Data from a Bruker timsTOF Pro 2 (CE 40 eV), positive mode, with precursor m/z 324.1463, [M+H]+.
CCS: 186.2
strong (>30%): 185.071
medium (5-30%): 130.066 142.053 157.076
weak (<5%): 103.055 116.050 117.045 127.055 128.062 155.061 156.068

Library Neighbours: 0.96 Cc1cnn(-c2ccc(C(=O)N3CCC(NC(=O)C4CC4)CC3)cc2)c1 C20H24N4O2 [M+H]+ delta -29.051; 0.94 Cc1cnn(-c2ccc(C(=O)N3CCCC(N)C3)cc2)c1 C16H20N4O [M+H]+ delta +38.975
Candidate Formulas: C14H18FN5O3 (-1.1 ppm), C17H17N5O2 (+2.5 ppm), C13H25NO6S (-3.8 ppm); 35 CHNOPSFCl formulas within 10 ppm
Formula: C17H17N5O2
Fragments: 185.071 C11H9N2O+, 157.076 C10H9N2+, 156.068 C10H8N2+, 142.053 C9H6N2+
Smiles: Cc1cnn(-c2ccc(C(=O)NCc3nnc(C4CC4)o3)cc2)c1
